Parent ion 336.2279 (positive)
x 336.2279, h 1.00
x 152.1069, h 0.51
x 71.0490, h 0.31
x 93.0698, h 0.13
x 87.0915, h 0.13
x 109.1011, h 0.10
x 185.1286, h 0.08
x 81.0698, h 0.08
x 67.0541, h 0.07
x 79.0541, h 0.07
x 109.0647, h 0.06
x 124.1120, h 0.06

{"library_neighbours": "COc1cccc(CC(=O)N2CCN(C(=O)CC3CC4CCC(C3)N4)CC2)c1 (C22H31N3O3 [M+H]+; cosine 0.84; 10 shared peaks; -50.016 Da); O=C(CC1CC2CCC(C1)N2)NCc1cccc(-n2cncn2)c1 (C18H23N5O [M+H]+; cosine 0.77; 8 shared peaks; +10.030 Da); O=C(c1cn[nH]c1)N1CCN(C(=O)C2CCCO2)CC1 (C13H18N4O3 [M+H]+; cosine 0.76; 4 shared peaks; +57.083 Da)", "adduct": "[M+H]+", "formula": "C18H29N3O3", "rdbe": "6", "smiles": "O=C(CC1CC2CCC(C1)N2)N1CCN(C(=O)C2CCCO2)CC1", "instrument": "Orbitrap ID-X", "collision_energy": "merged NCE 15/20/45/60"}
